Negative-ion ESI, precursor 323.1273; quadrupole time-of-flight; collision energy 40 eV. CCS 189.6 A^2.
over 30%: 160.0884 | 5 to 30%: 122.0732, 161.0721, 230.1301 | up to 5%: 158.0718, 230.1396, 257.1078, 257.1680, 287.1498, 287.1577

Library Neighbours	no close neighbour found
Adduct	[M+Cl]-
Neutral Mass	288.1586
Formula	C15H20N4O2
Fragments	287.1498 C15H19N4O2-; 230.1301 C13H16N3O-; 160.0884 C9H10N3-; 158.0718 C9H8N3-
Groups	amide, secondary amine, benzene ring, morpholine, imidazole
Smiles	Cc1ccc2[nH]c(CNC(=O)C3NCCOC3C)nc2c1
Name	(2R,3S)-2-methyl-N-[(5-methyl-1H-1,3-benzodiazol-2-yl)methyl]morpholine-3-carboxamide
